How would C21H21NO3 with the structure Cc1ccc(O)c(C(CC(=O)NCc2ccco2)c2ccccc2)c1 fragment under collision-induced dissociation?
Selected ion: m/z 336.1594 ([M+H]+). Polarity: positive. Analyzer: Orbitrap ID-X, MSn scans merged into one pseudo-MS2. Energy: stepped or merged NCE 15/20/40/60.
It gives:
53.0384; 10 (C4H5+) | 81.0333; 100 (C5H5O+) | 105.0697; 11 (C8H9+) | 115.0541; 5 (C9H7+) | 117.0697; 6 (C9H9+) | 136.0756; 6 (C8H10NO+) | 161.0596; 15 (C10H9O2+) | 185.0961; 5 (C13H13O+) | 186.0912; 11 | 197.0959; 10 (C14H13O+) | 239.1066; 14 (C16H15O2+) | 336.1591; 13 (C21H22NO3+)
